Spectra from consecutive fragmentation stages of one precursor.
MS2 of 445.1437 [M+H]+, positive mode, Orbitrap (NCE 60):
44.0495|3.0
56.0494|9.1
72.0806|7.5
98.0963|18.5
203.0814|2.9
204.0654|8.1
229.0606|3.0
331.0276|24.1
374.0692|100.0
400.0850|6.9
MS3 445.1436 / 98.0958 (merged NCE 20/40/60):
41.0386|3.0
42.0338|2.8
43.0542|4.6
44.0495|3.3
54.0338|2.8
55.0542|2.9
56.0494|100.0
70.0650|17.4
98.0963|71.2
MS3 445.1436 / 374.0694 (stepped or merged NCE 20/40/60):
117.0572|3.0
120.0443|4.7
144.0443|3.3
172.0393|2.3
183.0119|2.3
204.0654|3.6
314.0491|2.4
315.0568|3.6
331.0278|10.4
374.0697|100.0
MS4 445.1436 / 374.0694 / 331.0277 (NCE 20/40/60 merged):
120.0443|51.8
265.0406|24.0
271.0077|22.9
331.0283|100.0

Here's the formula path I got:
C22H23ClFN4O3+, minus C16H11ClFN3O3 gives C6H12N+
C22H23ClFN4O3+, minus CH10FNO gives C21H13ClN3O2+, minus C2H5N gives C19H8ClN2O2+
Question: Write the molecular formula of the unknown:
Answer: C22H22ClFN4O3
Question: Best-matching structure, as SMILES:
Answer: CCN1CCN(c2nc3cc(C(=O)OC)ccc3c(=O)n2-c2ccc(F)c(Cl)c2)CC1
Question: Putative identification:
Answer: methyl 3-(3-chloro-4-fluorophenyl)-2-(4-ethylpiperazin-1-yl)-4-oxo-3,4-dihydroquinazoline-7-carboxylate
